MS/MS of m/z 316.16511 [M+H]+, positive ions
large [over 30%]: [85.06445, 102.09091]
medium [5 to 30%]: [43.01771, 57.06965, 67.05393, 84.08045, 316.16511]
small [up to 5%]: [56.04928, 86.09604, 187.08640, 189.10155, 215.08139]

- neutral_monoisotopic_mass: 315.1583
- Which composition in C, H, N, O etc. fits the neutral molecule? C17H21N3O3
- Which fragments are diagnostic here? 57.06965 = butyl cation
- Enter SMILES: O=C(NCC1CCCO1)Nc1cc2c3c(c1)CCN3C(=O)CC2
- Which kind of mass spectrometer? Orbitrap ID-X
- Energy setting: stepped or merged NCE 20/30/60
